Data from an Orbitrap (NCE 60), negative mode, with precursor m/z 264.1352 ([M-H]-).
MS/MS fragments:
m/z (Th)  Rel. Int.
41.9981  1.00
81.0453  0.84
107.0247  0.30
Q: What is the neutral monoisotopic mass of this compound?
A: 265.1426
Q: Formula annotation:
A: C13H19N3O3
Q: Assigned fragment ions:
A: 107.0247 C5H3N2O-; 81.0453 C4H5N2-; 41.9981 CNO-
Q: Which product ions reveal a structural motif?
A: 41.9981 = cyanate
Q: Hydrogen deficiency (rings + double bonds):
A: 6
Q: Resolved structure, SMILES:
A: c1c(NC(=O)C2CCOC(CC)C2)c[nH]c1C(N)=O
Q: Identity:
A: 4-(2-ethyloxane-4-amido)-1H-pyrrole-2-carboxamide
